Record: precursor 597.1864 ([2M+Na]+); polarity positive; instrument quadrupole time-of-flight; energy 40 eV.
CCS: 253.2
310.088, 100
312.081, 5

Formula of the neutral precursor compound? C16H17NO2S. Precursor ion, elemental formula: C32H34N2NaO4S2+.
